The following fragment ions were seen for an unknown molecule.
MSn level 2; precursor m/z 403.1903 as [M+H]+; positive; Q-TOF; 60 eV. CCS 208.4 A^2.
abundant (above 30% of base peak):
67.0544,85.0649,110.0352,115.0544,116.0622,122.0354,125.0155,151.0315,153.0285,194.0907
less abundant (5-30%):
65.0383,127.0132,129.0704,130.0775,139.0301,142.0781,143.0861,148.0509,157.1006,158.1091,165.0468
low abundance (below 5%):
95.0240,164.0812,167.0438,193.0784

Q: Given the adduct [M+H]+, what is the neutral mass? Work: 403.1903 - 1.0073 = 402.1830 Da.
113 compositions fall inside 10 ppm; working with C21H27ClN4O2 (+1.9 ppm; RDBE 10).
Sub-formulas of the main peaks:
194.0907 C9H12N3O2+, loss of C12H16ClN
151.0315 C9H8Cl+, loss of C12H20N4O2
125.0155 C7H6Cl+, loss of C14H22N4O2; chlorobenzyl
122.0354 C5H4N3O+, loss of C16H24ClNO
116.0622 C9H8+, loss of C12H20ClN4O2
115.0544 C9H7+, loss of C12H21ClN4O2
110.0352 C4H4N3O+, loss of C17H24ClNO
85.0649 C5H9O+, loss of C16H19ClN4O
67.0544 C5H7+, loss of C16H21ClN4O2
Give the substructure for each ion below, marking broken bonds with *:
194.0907 *C(=O)Nc1cnn(CC2CCCO2)c1
151.0315 *CCC(*)c1ccccc1Cl
125.0155 *C(*)c1ccccc1Cl
122.0354 *Cn1cc(NC(*)=O)cn1
Conclusion: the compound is CC1(C)C(c2ccccc2Cl)CCN1C(=O)Nc1cnn(CC2CCCO2)c1, formula C21H27ClN4O2.
